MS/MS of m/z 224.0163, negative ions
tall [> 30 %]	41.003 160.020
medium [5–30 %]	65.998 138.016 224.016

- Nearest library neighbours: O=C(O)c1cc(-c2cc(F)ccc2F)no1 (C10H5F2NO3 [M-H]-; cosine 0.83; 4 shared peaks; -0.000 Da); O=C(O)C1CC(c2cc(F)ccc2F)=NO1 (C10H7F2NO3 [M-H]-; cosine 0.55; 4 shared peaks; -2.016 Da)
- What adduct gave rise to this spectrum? [M-H]-
- Which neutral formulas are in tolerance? C8H7F4NS (+0.2 ppm), C10H5F2NO3 (-0.8 ppm), C6H4FN7S (+1.3 ppm), C7H12ClNO3S (+4.2 ppm); 9 CHNOPSFCl formulas within 5 ppm
- Predicted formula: C10H5F2NO3
- Annotated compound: 3-(2,6-difluorophenyl)-1,2-oxazole-5-carboxylic acid
- Compound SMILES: O=C(O)c1cc(-c2c(F)cccc2F)no1
- Instrument: Orbitrap ID-X
- CE: 15% (normalized)
